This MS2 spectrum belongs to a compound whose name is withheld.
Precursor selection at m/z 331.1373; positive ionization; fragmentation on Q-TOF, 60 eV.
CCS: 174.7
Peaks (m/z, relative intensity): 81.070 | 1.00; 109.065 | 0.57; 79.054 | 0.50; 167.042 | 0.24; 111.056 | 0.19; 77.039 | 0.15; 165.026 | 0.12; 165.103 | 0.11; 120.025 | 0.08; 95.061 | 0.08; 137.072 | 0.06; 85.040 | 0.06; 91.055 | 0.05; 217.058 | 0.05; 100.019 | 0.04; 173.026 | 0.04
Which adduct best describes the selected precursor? [M+H]+
Monoisotopic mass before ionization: 330.1292
Deduce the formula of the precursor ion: C17H17F2N4O+
Fragment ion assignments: 167.042 C8H5F2N2+; 165.103 C9H13N2O+; 165.026 C8H3F2N2+; 120.025 C7H3FN+; 111.056 C5H7N2O+; 81.070 C6H9+; 79.054 C6H7+; 77.039 C6H5+
What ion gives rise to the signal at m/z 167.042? C8H5F2N2+
Which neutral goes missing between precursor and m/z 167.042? C9H12N2O
Indicative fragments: 77.039 = phenyl
Formula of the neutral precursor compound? C17H16F2N4O
Degree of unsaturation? 11
Annotated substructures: aniline nitrogen; nitrile; benzene ring; pyrrolidine; aryl fluoride
Which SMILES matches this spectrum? Cc1nnc(C23CCCC2CN(c2c(F)cc(C#N)cc2F)C3)o1
